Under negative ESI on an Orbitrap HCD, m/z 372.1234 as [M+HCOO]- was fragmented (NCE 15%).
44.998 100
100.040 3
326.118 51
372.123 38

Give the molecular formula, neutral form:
C14H21N3O4S
Neutral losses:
CH2O2 (formic acid from the adduct) to 326.118
Structural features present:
aniline nitrogen; sulfonamide; urea; benzene ring
Proposed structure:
CN(c1cccc(CNC(=O)NC2(C)COC2)c1)S(C)(=O)=O
Substance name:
1-{[3-(N-methylmethanesulfonamido)phenyl]methyl}-3-(3-methyloxetan-3-yl)urea
